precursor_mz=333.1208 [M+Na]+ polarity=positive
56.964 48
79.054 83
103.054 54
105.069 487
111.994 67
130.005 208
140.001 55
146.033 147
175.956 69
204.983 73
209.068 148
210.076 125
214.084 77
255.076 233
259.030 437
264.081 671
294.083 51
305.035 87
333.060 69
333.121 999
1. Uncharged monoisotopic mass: 310.1317
2. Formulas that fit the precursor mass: C10H19F5N2O3 (0.0 ppm), C18H18N2O3 (-0.5 ppm), C8H16F2N8O3 (+0.8 ppm), C6H18F4N8S (+1.5 ppm), C13H27ClN2S2 (+3.7 ppm); 20 CHNOPSFCl formulas within 5 ppm
3. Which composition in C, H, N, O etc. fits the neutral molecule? C18H18N2O3
4. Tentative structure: C(#CCNC(=O)Nc1ccccc1)COc1ccccc1OC
5. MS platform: Orbitrap ID-X
6. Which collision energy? merged NCE 20/30/60
